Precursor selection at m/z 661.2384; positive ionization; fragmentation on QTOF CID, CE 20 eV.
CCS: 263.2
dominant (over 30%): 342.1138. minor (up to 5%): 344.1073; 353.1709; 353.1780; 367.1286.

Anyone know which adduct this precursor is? [2M+Na]+. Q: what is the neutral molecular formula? C17H21NO3S. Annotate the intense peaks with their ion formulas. 342.1138 C17H21NNaO3S+.
